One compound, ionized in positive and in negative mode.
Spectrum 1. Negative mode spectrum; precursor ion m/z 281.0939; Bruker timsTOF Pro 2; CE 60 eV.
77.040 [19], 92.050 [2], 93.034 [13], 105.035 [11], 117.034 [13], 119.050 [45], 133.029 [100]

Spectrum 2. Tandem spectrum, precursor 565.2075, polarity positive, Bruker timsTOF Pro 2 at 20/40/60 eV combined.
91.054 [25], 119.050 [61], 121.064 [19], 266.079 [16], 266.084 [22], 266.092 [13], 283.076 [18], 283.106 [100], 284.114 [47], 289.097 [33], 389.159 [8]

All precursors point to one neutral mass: 282.1012 from 281.0939 as [M-H]-, 282.1001 from 565.2075 as [2M+H]+.
Formula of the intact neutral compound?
C16H14N2O3
Major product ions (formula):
from the [M-H]- precursor, 133.029 C8H5O2-; 119.050 C8H7O-; 117.034 C8H5O-; 93.034 C6H5O-; 77.040 C6H5-
Any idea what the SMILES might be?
NC(=O)c1cccc(NC(=O)C2COc3ccccc32)c1
